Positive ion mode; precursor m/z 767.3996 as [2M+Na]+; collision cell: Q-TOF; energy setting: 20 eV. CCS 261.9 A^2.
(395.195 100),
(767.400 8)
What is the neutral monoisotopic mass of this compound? 372.2049. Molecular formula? C21H28N2O4.
